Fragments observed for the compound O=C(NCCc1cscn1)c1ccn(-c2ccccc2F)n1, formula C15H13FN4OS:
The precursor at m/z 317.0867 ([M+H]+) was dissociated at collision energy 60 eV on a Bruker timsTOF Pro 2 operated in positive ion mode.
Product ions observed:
74.0154:3 75.0233:6[C6H3+] 85.0109:15 95.0294:19[C6H4F+] 107.0294:29 112.0218:19[C5H6NS+] 114.0341:19 122.0403:6 133.0360:6 134.0406:100 141.0452:23[C9H5N2+] 160.0436:43[C9H5FN2+] 189.0464:63[C10H6FN2O+]
CCS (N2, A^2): 174.6
